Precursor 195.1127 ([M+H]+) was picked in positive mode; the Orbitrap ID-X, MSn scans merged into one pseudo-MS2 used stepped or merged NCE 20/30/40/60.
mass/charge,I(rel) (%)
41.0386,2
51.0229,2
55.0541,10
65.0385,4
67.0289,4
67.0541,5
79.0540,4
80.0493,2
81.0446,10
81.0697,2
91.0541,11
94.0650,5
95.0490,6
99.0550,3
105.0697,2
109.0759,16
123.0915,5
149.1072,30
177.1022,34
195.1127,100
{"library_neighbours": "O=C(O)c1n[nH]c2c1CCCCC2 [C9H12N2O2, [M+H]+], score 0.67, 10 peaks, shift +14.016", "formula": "C10H14N2O2", "precursor_ion": "C10H15N2O2+", "fragments": "177.1022 C10H13N2O+, 149.1072 C9H13N2+, 109.0759 C6H9N2+, 81.0446 C4H5N2+, 55.0541 C4H7+", "neutral_losses": "H2O (water) to 177.1022, CH2O2 (formic acid (or H2O + CO)) to 149.1072", "rdbe": "5", "groups": "carboxylic acid, pyrazole", "smiles": "C1CCCC(c2cc(C(=O)O)n[nH]2)C1"}
